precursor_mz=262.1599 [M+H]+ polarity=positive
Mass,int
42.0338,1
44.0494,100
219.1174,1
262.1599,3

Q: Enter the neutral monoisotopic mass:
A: 261.1517
Q: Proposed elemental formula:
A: C19H19N
Q: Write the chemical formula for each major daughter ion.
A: 44.0494 C2H6N+
Q: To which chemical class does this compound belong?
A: Dibenzocycloheptenes
Q: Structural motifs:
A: tertiary amine; benzene ring
Q: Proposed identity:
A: Setiptiline
Q: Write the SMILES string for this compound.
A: CN1CCC2=C(C1)c1ccccc1Cc1ccccc12
Q: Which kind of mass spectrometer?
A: Orbitrap ID-X
Q: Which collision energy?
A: NCE 30%
